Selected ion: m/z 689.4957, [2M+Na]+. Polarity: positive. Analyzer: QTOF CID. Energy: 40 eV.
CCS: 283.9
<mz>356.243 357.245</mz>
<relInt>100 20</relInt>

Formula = C18H31N5O
Fragments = 356.243 C18H31N5NaO+
